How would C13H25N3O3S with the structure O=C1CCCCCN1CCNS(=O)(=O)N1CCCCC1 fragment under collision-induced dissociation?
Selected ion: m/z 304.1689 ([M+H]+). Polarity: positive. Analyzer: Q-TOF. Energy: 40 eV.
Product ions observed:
m/z	Rel. Int. (%)
86.0974	12
112.1125	2
139.1236	100
140.1078	90
